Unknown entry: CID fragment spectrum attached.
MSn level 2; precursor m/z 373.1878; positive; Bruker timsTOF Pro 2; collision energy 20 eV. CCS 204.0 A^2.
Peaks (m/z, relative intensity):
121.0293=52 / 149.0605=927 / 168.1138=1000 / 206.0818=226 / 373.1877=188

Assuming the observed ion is [M+H]+, M is 373.1878 - 1.0073 = 372.1805 Da.
Candidates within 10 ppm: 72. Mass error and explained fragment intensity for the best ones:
C12H24N10O2S +0.2 ppm, 100%
C16H25FN4O5 -1.0 ppm, 100%
C19H24N4O4 +2.1 ppm, 100%
Coverage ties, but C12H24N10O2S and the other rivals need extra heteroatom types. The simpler C19H24N4O4 is right (+2.1 ppm; RDBE 10).
Main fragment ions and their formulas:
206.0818 C11H12NO3+, loss of C8H13N3O
168.1138 C8H14N3O+, loss of C11H11NO3
149.0605 C9H9O2+, loss of C10H16N4O2
121.0293 C7H5O2+, loss of C12H20N4O2
Fragment-to-structure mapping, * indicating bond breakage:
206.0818 *C(=O)CNC(=O)c1ccc(OCC)cc1
168.1138 *Nc1cnn(CC2CCCO2)c1
149.0605 *C(=O)c1ccc(OCC)cc1
121.0293 *Oc1ccc(C(*)=O)cc1
This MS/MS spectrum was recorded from c1cc(OCC)ccc1C(=O)NCC(=O)Nc1cnn(CC2CCCO2)c1, which has the formula C19H24N4O4.
